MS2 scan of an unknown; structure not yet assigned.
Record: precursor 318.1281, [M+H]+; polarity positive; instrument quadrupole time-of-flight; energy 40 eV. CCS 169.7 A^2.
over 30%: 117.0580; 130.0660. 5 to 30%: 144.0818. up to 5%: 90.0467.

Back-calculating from [M+H]+, 318.1281 - 1.0073 yields a neutral mass of 317.1208 Da.
formula_candidates=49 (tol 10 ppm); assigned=C16H19N3O2S; error=+3.2 ppm; rdbe=9
Peak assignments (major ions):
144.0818 C10H10N+, loss of C6H10N2O2S
130.0660 C9H8N+, loss of C7H12N2O2S
117.0580 C8H7N+, loss of C8H13N2O2S
Give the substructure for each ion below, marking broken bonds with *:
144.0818 *N1CC2(CC2)c2ccccc21
Output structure CC(C)c1nc(S(=O)(=O)N2CC3(CC3)c3ccccc32)c[nH]1, formula C16H19N3O2S.
